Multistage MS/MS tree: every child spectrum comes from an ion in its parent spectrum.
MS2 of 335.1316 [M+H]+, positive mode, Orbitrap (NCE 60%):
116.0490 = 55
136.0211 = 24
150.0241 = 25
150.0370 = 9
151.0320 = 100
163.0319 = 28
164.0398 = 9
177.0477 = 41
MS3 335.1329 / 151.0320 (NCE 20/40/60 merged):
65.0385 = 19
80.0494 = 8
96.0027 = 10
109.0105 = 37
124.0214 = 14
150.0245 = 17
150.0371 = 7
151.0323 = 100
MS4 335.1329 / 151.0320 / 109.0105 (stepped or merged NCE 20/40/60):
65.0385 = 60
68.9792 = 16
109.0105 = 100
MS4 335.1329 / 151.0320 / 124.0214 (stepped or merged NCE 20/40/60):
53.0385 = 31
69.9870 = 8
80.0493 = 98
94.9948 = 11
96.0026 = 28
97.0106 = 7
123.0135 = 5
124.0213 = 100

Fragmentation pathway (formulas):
C19H19N4S+, minus C12H12N2 gives C7H7N2S+, minus CH2N2 gives C6H5S+
C19H19N4S+, minus C12H12N2 gives C7H7N2S+, minus CHN gives C6H6NS+
1. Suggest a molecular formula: C19H18N4S
2. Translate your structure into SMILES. N#Cc1ccc(CN2CCN(c3nc4ccccc4s3)CC2)cc1
